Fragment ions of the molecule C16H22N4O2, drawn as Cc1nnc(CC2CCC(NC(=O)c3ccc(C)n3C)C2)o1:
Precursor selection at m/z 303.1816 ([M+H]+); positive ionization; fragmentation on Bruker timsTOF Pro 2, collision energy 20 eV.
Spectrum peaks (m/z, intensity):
"m/z","相対強度"
"96.081","183"
"122.060","1000"
"165.103","170"
"208.109","637"
"303.183","65"
